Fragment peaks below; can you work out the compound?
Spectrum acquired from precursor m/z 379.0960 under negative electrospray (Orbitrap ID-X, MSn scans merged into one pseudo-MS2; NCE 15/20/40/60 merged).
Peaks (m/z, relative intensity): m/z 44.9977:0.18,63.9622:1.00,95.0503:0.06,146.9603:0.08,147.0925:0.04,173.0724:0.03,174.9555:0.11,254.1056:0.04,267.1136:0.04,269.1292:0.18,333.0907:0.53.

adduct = [M+HCOO]-
neutral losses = CH2O2 (formic acid from the adduct) to 333.0907
formula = C16H18N2O4S
smiles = Cc1cc(C(=O)Nc2ccc(N3CCCS3(=O)=O)cc2)c(C)o1
